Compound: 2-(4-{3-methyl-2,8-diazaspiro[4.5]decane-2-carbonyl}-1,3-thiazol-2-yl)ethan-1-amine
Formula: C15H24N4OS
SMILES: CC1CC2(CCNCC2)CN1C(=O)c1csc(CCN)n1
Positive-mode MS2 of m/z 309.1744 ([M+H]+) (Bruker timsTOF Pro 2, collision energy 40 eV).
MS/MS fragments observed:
70.0652   7
96.0809   9
109.1013   11
126.0014   72
126.1279   8
127.0331   24
131.0608   68
138.0015   8
138.1280   60
155.0279   100
280.1491   33
309.1750   15
Ion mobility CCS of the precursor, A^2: 178.1
